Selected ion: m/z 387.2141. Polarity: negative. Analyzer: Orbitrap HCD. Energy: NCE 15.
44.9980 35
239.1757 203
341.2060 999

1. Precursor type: [M+HCOO]-
2. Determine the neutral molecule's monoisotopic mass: 342.2155
3. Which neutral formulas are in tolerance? C17H30N2O5 (+1.2 ppm), C14H31FN2O6 (-2.1 ppm), C20H35ClS (+3.2 ppm), C11H31N6O4P (+4.3 ppm); 13 CHNOPSFCl formulas within 5 ppm
4. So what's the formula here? C17H30N2O5
5. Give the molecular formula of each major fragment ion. 239.1757 C13H23N2O2-; 44.9980 CHO2-
6. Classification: Epoxides / Oxirane carboxylic acids and derivatives
7. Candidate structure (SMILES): O=C(OCC)C1OC1C(=O)NC(CC(C)C)C(=O)NCCC(C)C
8. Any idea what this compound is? Aloxistatin
